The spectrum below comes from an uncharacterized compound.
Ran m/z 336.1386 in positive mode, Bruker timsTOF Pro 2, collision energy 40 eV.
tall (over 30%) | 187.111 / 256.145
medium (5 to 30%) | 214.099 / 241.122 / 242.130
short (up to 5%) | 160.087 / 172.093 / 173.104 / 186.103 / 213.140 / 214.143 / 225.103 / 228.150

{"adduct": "[M+H]+", "formula": "C16H21N3O3S", "smiles": "Cc1cc(C)n(-c2cccc(NC(=O)C(C)(C)S(C)(=O)=O)c2)n1"}
